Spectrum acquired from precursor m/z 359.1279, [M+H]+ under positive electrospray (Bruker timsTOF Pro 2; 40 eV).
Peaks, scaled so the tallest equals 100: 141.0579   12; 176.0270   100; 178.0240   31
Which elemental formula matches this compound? C18H19ClN4O2. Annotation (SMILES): CCN1C(=O)C2CN(Cc3c(Cl)ccc4cccnc34)CCN2C1=O. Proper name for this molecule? 7-[(7-chloroquinolin-8-yl)methyl]-2-ethyl-octahydroimidazo[1,5-a]pyrazine-1,3-dione.
